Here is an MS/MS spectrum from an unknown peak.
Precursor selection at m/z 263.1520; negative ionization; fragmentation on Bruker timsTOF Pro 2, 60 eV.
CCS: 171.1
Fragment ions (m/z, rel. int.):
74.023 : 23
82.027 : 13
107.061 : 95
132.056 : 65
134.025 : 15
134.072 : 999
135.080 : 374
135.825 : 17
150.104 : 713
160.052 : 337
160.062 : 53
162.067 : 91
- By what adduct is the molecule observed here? [M-H]-
- Neutral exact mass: 264.1586
- Interpret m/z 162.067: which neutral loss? C5H11NO
- So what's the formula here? C13H20N4O2
- Functional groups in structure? urea, morpholine, pyrimidine
- Any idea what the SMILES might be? CC(C)(C)c1ncc(NC(=O)N2CCOCC2)cn1
